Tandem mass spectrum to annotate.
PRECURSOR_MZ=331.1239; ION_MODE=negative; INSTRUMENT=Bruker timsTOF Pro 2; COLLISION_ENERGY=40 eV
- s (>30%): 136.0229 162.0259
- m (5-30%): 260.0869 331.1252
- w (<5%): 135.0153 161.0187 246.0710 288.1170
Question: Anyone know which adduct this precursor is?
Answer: [M-H]-
Question: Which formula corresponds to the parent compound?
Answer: C16H20N4O2S
Question: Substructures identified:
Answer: amide, tertiary amine, nitrile, pyrrolidine, thiophene
Question: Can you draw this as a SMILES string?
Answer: CC(C(=O)Nc1sc2c(c1C#N)CCC2)N1CCC(C(N)=O)C1
